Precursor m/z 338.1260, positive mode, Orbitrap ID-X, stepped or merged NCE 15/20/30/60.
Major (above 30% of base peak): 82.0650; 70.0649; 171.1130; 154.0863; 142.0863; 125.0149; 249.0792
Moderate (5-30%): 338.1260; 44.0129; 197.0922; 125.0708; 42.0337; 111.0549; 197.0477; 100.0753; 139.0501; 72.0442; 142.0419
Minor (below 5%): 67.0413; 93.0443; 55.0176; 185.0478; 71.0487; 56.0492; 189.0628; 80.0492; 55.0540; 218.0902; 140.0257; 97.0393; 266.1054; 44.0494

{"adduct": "[M+H]+", "formula": "C16H20ClN3O3", "smiles": "CC1OC2(CCN(C(=O)NCc3ccccc3Cl)CC2)NC1=O", "name": "N-[(2-chlorophenyl)methyl]-2-methyl-3-oxo-1-oxa-4,8-diazaspiro[4.5]decane-8-carboxamide"}
